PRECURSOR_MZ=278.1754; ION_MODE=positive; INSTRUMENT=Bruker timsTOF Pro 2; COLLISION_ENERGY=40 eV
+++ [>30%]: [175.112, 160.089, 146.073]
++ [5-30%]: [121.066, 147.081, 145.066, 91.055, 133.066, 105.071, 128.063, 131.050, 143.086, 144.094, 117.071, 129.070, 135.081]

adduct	[M+H]+
formula	C16H23NO3
smiles	CCOCC(=O)NCC1CCCc2cc(OC)ccc21
